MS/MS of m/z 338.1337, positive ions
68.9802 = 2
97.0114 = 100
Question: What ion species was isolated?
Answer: [M+H]+
Question: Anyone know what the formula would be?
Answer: C16H20FN3O2S
Question: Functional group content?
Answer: amide, tertiary amine, pyrrolidine, thiophene
Question: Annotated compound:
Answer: N-{[(2S,4S)-4-fluoro-1-[(thiophen-2-yl)methyl]pyrrolidin-2-yl]methyl}-3,5-dimethyl-1,2-oxazole-4-carboxamide
Question: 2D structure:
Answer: Cc1noc(C)c1C(=O)NCC1CC(F)CN1Cc1cccs1
Question: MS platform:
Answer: Bruker timsTOF Pro 2
Question: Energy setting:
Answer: 60 eV
Question: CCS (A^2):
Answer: 176.0
